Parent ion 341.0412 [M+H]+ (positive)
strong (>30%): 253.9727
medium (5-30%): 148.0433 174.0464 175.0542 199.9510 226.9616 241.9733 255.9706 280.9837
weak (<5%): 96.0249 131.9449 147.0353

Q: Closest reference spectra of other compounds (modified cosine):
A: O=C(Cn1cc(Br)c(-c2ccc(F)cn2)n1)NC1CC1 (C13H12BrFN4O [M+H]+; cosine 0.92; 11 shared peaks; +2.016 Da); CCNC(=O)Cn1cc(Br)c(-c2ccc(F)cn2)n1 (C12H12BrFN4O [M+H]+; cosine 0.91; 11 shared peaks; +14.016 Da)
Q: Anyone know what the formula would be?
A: C13H14BrFN4O
Q: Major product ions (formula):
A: 280.9837 C10H7BrFN4+; 253.9727 C9H6BrFN3+; 241.9733 C8H6BrFN3+; 174.0464 C9H5FN3+; 147.0353 C8H4FN2+
Q: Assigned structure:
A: CCCNC(=O)Cn1cc(Br)c(-c2ccc(F)cn2)n1
Q: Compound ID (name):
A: 2-[4-bromo-3-(5-fluoropyridin-2-yl)-1H-pyrazol-1-yl]-N-propylacetamide
Q: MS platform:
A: Bruker timsTOF Pro 2
Q: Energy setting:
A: 40 eV
Q: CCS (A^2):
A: 173.0
